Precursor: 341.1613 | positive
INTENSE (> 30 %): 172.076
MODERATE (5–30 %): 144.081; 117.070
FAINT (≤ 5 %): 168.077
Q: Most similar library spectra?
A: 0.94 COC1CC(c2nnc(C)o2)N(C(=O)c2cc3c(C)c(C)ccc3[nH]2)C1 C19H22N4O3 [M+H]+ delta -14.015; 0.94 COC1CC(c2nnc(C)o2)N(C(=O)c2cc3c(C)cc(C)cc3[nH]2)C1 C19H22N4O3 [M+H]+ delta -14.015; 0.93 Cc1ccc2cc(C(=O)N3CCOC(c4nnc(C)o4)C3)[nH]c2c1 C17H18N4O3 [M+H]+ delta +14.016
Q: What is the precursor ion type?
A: [M+H]+
Q: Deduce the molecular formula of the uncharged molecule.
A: C18H20N4O3
Q: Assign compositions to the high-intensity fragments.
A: 172.076 C11H10NO+, 144.081 C10H10N+
Q: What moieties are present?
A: amide; benzene ring; indole; morpholine
Q: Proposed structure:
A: Cc1nnc(C2CN(C(=O)c3cc4c(C)c(C)ccc4[nH]3)CCO2)o1
Q: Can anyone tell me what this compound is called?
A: 4,5-dimethyl-2-[2-(5-methyl-1,3,4-oxadiazol-2-yl)morpholine-4-carbonyl]-1H-indole
Q: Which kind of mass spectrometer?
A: Bruker timsTOF Pro 2
Q: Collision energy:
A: 40 eV
Q: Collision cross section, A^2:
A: 183.8
